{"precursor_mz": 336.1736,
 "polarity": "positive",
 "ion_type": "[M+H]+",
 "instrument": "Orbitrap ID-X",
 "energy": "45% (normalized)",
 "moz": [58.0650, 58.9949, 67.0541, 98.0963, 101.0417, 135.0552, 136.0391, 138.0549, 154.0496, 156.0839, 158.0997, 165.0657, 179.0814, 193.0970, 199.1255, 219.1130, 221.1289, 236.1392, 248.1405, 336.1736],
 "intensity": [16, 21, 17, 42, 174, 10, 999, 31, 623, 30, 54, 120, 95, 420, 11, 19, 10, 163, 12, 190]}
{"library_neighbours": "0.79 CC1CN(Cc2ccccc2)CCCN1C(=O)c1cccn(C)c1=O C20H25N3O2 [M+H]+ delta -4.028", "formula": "C17H25N3O2S", "smiles": "Cn1cccc(C(=O)N2CCCN(C3CCSCC3)CC2)c1=O"}
